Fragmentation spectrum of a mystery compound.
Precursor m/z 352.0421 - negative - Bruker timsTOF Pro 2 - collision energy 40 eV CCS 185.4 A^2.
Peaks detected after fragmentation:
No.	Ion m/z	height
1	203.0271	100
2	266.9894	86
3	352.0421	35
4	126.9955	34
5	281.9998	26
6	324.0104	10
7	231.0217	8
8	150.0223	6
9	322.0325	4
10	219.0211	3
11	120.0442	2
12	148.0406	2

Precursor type [M-H]-; M(neutral) = 352.0421 + 1.0073 = 353.0494 Da.
Accurate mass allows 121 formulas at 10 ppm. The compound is C16H16ClNO4S (+1.5 ppm, 9 rings plus double bonds).
Consistent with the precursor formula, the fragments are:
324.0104 C14H11ClNO4S-, loss of ethylene (C2H4)
281.9998 C12H9ClNO3S-, loss of C4H6O
266.9894 C12H8ClO3S-, loss of C4H7NO
203.0271 C12H8ClO-, loss of C4H7NO3S
126.9955 C6H4ClO-, loss of C10H11NO3S
This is 4-(2-chlorophenoxy)-N-(oxolan-3-yl)benzene-1-sulfonamide (C16H16ClNO4S): O=S(=O)(NC1CCOC1)c1ccc(Oc2ccccc2Cl)cc1
